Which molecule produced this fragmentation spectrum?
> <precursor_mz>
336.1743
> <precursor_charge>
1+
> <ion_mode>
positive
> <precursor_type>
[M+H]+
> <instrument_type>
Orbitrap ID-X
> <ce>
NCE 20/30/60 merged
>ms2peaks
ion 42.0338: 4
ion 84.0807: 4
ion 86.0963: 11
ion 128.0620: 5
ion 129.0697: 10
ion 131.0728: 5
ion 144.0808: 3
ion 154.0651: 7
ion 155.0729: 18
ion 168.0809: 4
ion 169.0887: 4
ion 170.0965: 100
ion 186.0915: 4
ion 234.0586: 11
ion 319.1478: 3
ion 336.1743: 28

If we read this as [M+H]+, the neutral should be 336.1743 - 1.0073 = 335.1670 Da.
Formula: C17H25N3O2S, +0.8 ppm, RDBE 7 (one of 17 candidates at 5 ppm).
My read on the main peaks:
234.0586 C12H12NO2S+, loss of C5H14N2
170.0965 C12H12N+, loss of C5H14N2O2S
155.0729 C11H9N+, loss of C6H17N2O2S
154.0651 C11H8N+, loss of C6H18N2O2S
129.0697 C10H9+, loss of C7H17N3O2S
128.0620 C10H8+, loss of C7H18N3O2S
86.0963 C5H12N+, loss of C12H14N2O2S
Pieces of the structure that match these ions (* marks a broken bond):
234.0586 *S(=O)(=O)c1cccc2c(N(C)C)cccc12
170.0965 *c1cccc2c(N(C)C)cccc12
129.0697 *c1cccc2c(*)cccc12
128.0620 *c1cccc2c(*)cccc12
State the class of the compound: Benzenoids > Naphthalenes > Naphthalene sulfonic acids and derivatives
Identified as Dansylcadaverine (C17H25N3O2S); SMILES: CN(C)c1cccc2c(S(=O)(=O)NCCCCCN)cccc12
